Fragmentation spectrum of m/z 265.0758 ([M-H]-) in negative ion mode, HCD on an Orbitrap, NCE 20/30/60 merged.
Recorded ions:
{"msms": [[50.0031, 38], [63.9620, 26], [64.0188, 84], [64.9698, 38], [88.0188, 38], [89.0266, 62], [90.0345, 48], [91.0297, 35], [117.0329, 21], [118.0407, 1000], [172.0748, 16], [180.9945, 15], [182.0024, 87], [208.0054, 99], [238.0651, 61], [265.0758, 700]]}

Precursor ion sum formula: C11H13N4O2S-
Give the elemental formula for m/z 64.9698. HO2S-
Give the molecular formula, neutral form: C11H14N4O2S
Note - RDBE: 7
Which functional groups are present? sulfonamide; pyrazole
Elucidated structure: CCC1CC1NS(=O)(=O)c1cnn2ncccc12
